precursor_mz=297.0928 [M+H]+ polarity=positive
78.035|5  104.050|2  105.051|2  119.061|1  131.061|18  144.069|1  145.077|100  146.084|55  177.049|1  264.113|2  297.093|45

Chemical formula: C14H12N6S
Key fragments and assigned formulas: 146.084 C9H10N2+; 145.077 C9H9N2+; 131.061 C8H7N2+
Contained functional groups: nitrile; thioether; pyridine; imidazole; pyrimidine
What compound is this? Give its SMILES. c1cccn2c(CSc3ncc(C#N)c(N)n3)c(C)nc12
MS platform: Bruker timsTOF Pro 2
Energy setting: stepped 20/40/60 eV
